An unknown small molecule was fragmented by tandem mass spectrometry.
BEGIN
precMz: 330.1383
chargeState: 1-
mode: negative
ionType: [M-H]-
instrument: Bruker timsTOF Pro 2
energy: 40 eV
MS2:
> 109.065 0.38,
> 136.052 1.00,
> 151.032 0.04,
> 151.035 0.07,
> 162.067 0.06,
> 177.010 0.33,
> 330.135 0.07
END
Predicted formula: C18H22ClN3O
Identified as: 2-(4-chlorophenyl)-N-[3,5-dimethyl-1-(propan-2-yl)-1H-pyrazol-4-yl]cyclopropane-1-carboxamide
Structure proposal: C(C)(C)n1nc(C)c(NC(=O)C2CC2c2ccc(Cl)cc2)c1C
